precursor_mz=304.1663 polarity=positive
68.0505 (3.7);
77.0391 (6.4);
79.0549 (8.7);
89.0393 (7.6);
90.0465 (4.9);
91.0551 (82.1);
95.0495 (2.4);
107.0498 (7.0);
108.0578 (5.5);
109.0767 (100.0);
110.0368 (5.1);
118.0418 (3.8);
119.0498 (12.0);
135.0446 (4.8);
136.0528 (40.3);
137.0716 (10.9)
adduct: [M+H]+
neutral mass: 303.1583
formula: C16H21N3O3
diagnostic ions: 107.0498 = hydroxybenzyl; 91.0551 = benzyl/tropylium; 77.0391 = phenyl
groups: amide, phenol, methoxy, benzene ring, pyrazole
smiles: COc1cc(CCNC(=O)Cc2c(C)n[nH]c2C)ccc1O
name: 2-(3,5-dimethyl-1H-pyrazol-4-yl)-N-[2-(4-hydroxy-3-methoxyphenyl)ethyl]acetamide
instrument: Bruker timsTOF Pro 2
collision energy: 60 eV
ccs: 162.3
